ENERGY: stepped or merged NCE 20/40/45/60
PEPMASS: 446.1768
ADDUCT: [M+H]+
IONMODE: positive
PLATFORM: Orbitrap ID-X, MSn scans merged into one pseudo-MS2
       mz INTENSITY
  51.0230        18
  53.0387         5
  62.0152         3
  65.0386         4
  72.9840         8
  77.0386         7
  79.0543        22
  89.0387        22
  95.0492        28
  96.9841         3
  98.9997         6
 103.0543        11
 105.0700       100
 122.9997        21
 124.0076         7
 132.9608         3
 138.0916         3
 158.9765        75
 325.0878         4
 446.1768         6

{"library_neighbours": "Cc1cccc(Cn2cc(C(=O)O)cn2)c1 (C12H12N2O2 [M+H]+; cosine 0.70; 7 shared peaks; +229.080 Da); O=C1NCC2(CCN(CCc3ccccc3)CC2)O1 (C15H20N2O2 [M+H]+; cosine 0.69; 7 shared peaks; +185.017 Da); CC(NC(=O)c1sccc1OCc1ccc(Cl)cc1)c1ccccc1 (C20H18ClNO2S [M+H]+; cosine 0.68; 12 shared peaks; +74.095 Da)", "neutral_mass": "445.1688", "formula": "C24H29Cl2N3O", "fragments": "158.9765 C7H5Cl2+; 122.9997 C7H4Cl+; 105.0700 C8H9+; 103.0543 C8H7+; 95.0492 C6H7O+; 89.0387 C7H5+; 79.0543 C6H7+; 51.0230 C4H3+", "diagnostic_ions": "77.0386 = phenyl", "class": "Azaspirodecane derivatives", "smiles": "Cc1ccc(CNC(=O)N2CCCC3(CCN(Cc4ccc(Cl)c(Cl)c4)C3)C2)cc1"}
